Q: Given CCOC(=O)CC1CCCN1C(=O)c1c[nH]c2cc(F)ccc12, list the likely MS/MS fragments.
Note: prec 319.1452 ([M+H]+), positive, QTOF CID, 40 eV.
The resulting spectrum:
m/z 70.0654: 47
m/z 134.0411: 11
m/z 158.1185: 24
m/z 162.0358: 100
